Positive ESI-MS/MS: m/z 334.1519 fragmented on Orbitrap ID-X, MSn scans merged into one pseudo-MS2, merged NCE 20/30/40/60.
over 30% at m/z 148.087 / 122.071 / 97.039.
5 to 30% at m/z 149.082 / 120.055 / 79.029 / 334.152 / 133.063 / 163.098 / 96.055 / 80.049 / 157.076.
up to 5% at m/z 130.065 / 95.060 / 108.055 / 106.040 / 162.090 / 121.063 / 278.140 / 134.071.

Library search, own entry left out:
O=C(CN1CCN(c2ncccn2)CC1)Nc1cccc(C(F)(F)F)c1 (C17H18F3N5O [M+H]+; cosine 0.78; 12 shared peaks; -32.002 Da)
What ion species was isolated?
[M+H]+
Anyone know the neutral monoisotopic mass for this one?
333.1450
What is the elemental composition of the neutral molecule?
C16H15N9
Main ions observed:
149.082 C7H9N4+; 148.087 C8H10N3+; 122.071 C6H8N3+; 120.055 C6H6N3+; 79.029 C4H3N2+
Structure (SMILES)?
c1cnc(N2CCN(c3nn4nnnc4c4ccccc34)CC2)nc1
What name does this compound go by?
2-(4-{[1,2,3,4]TETRAZOLO[5,1-A]PHTHALAZIN-6-YL}PIPERAZIN-1-YL)PYRIMIDINE
